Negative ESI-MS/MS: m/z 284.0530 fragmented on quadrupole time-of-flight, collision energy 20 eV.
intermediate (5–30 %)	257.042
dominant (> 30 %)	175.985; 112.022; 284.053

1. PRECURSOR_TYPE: [M-H]-
2. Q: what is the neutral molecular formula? C11H15N3O2S2
3. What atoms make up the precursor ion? C11H14N3O2S2-
4. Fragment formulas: 257.042 C10H13N2O2S2-, 175.985 C5H6NO2S2-, 112.022 C5H6NS-
5. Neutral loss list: CHN (hydrogen cyanide) to 257.042
6. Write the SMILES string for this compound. CCc1ncc(S(=O)(=O)NC2(C#N)CC2(C)C)s1
